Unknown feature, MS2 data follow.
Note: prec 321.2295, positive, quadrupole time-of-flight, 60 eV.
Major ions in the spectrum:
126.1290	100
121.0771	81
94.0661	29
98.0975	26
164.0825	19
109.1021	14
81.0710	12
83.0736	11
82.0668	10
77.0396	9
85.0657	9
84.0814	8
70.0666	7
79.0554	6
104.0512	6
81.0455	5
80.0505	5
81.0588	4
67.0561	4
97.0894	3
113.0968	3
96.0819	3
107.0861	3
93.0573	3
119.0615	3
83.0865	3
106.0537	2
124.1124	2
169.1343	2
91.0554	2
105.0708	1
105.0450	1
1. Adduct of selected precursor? [M+H]+
2. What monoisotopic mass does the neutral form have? 320.2212
3. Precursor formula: C17H29N4O2+
4. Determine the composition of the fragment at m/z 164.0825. C8H10N3O+
5. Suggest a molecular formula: C17H28N4O2
6. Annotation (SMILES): CCCC1(COC)CCCN1C(=O)NC1CCc2[nH]ncc2C1
